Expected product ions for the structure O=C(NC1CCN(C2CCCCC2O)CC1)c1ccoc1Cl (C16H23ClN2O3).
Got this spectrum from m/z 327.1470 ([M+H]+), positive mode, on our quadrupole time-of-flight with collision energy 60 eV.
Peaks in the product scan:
72.9844 = 0.036 [C3H2Cl+]
77.0393 = 0.042 [C6H5+]
79.0550 = 0.153 [C6H7+]
81.0702 = 0.235 [C6H9+]
84.0813 = 0.103 [C5H10N+]
86.9637 = 0.067
128.9745 = 1.000 [C5H2ClO2+]
198.0326 = 0.024 [C9H9ClNO2+]
